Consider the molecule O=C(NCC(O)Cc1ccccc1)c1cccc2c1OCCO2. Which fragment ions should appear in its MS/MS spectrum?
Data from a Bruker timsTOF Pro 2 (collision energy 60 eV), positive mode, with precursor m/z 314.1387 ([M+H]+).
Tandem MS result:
[77.039] 22 = C6H5+ | [79.018] 6 = C5H3O+ | [79.055] 14 = C6H7+ | [91.018] 4 = C6H3O+ | [91.054] 9 = C7H7+ | [92.050] 3 = C6H6N+ | [93.034] 4 = C6H5O+ | [107.013] 100 = C6H3O2+ | [107.050] 15 = C7H7O+ | [109.029] 2 = C6H5O2+ | [115.055] 9 = C9H7+ | [117.070] 6 = C9H9+ | [119.013] 3 = C7H3O2+ | [121.029] 5 = C7H5O2+ | [135.044] 8 = C8H7O2+ | [137.023] 11 = C7H5O3+ | [163.039] 49 = C9H7O3+
Ion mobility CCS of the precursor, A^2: 174.1
